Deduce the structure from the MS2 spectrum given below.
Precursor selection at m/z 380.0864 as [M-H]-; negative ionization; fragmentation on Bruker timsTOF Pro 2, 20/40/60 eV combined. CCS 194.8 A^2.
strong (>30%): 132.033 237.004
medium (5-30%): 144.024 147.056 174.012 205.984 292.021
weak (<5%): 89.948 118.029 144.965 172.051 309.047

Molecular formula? C15H19N5O3S2. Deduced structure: N(C(=O)NCC)C(=O)C(C)Sc1nnc(Nc2ccccc2OC)s1.
